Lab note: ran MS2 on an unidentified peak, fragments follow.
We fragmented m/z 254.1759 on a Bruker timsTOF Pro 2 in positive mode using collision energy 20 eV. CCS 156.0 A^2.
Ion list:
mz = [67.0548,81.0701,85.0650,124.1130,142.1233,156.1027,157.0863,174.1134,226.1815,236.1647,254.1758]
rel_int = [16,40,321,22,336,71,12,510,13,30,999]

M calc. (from [M+H]+): 254.1759 - 1.0073 = 253.1686 Da
A 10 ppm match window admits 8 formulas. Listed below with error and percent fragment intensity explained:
C7H23N7OS +0.6 ppm, 57%
C14H23NO3 +3.3 ppm, 100%
C8H24N5O2P +7.4 ppm, 89%
C7H20FN7O2 +9.4 ppm, 89%
Formula C14H23NO3 matches the most product ion signal (+3.3 ppm, 4 rings plus double bonds).
Consistent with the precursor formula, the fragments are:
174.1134 C8H16NO3+, loss of C6H8
156.1027 C8H14NO2+, loss of C6H10O
142.1233 C8H16NO+, loss of C6H8O2
85.0650 C5H9O+, loss of C9H15NO2
81.0701 C6H9+, loss of C8H15NO3
Bond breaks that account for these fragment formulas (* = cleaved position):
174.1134 *OCCN(*)C(=O)C1CCC(C)O1
142.1233 *N1CCOC2(CCCC2)C1
85.0650 *C1CCC(C)O1
81.0701 *CC1(*)CCCC1
Match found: C14H23NO3 / CC1CCC(C(=O)N2CCOC3(CCCC3)C2)O1
